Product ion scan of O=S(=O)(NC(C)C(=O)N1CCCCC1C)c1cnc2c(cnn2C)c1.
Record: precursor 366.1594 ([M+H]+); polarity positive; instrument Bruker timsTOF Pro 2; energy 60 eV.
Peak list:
Tall [30-100%]	132.0561
Medium [5-30%]	105.0450, 120.0560, 100.1123, 160.0623, 148.0509, 78.0342
Short [0-5%]	91.0292, 117.0326, 196.0188
Collision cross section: 186.9
